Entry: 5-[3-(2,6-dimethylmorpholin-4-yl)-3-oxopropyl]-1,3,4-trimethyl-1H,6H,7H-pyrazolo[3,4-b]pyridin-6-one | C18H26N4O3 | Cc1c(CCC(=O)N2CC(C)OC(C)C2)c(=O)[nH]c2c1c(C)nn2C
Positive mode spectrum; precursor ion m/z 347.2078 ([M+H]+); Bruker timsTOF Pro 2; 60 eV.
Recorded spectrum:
strong (>30%): 190.099
medium (5-30%): 162.103 204.114
weak (<5%): 106.065 121.076 147.082 186.103 232.109
